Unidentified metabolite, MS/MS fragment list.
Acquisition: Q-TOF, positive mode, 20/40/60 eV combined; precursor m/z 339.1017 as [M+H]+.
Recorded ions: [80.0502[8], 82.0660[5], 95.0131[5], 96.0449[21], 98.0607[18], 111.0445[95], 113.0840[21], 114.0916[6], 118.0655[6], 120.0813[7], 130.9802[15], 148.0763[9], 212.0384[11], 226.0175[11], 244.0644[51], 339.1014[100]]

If [M+H]+ is correct, the neutral compound is 339.1017 - 1.0073 = 338.0944 Da.
95 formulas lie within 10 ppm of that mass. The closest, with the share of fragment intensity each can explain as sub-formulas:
C12H19FN2O6S -1.1 ppm, 85%
C13H12F2N6O3 +1.6 ppm, 84%
C15H18N2O5S +2.3 ppm, 89%
C13H20F2N2O2S2 +2.9 ppm, 89%
C17H15N4O2P +3.4 ppm, 83%
Equal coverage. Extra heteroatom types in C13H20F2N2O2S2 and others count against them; C15H18N2O5S stands (+2.3 ppm, RDBE 8).
Here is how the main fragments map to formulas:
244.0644 C10H14NO4S+, loss of C5H5NO
212.0384 C9H10NO3S+, loss of C6H9NO2
130.9802 C4H3O3S+, loss of C11H16N2O2
113.0840 C6H11NO+, loss of C9H8NO4S
111.0445 C6H7O2+, loss of C9H12N2O3S
98.0607 C5H8NO+, loss of C10H11NO4S
96.0449 C5H6NO+, loss of C10H13NO4S
Compound: C1(COc2cccnc2)CC(OC)CN1S(=O)(=O)c1ccco1; Formula: C15H18N2O5S
WARNING: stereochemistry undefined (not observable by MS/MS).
